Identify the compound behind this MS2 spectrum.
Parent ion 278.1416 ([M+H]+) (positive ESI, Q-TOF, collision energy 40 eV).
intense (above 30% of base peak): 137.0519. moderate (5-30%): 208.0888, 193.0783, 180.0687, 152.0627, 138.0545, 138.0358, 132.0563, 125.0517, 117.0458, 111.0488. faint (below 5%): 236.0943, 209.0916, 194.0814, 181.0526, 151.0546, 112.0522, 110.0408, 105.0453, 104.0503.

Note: [M+H]+ assumed; M = 278.1416 - 1.0073 = 277.1343 Da.
14 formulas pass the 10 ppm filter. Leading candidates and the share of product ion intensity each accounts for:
C13H16FN5O +1.6 ppm, 86%
C12H23NO4S -1.6 ppm, 55%
C16H15N5 +5.7 ppm, 22%
C8H16F5N5 +6.3 ppm, 22%
C8H19N7O2S +8.0 ppm, 60%
Fragment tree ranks C13H16FN5O first (+1.6 ppm, RDBE 8).
Interpretation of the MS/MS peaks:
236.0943 C10H11FN5O+, loss of propene (C3H6)
180.0687 C7H7FN5+, loss of C6H10O
138.0358 C7H5FNO+, loss of C6H12N4
111.0488 C6H6FN+, loss of C7H11N4O
Annotation: CCC(=O)Nc1ccc(-c2nnnn2C(C)C)c(F)c1, C13H16FN5O
